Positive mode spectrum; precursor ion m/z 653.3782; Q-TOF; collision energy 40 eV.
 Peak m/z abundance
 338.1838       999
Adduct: [2M+Na]+
Formula: C18H25N3O2
